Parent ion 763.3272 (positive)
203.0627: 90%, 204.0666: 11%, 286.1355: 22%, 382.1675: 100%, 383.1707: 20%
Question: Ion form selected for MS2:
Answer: [2M+H]+
Question: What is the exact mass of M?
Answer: 381.1601
Question: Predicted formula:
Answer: C20H20FN5O2
Question: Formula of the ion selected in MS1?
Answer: C40H41F2N10O4+
Question: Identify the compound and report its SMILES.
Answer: Cc1c(C(=O)N2CCC(Oc3cnccn3)CC2)cnn1-c1ccccc1F
Question: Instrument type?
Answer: Bruker timsTOF Pro 2
Question: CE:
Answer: 20/40/60 eV combined
Question: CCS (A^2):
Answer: 287.2
